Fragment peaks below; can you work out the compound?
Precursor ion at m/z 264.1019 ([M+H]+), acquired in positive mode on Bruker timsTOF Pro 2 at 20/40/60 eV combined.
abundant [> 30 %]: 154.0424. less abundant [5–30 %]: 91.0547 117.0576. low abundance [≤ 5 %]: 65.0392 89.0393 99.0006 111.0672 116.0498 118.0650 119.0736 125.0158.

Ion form [M+H]+; neutral M computed as 264.1019 - 1.0073 = 263.0946.
Of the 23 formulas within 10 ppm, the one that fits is C12H14ClN5 (+3.2 ppm, RDBE 8).
Reading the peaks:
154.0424 C8H9ClN+, loss of C4H6N4
118.0650 C8H8N+, loss of C4H7ClN4
117.0576 C8H7N+, loss of C4H8ClN4
111.0672 C4H7N4+, loss of C8H8ClN
91.0547 C7H7+, loss of C5H8ClN5
Fragment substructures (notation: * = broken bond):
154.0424 *CNc1c(C)cccc1Cl
118.0650 *CNc1c(*)cccc1C
117.0576 *CNc1c(*)cccc1C
111.0672 *c1nnnn1C1CC1
The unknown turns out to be 2-chloro-N-[(1-cyclopropyl-1H-1,2,3,4-tetrazol-5-yl)methyl]-6-methylaniline; its formula is C12H14ClN5 and its SMILES is N(Cc1nnnn1C1CC1)c1c(C)cccc1Cl.
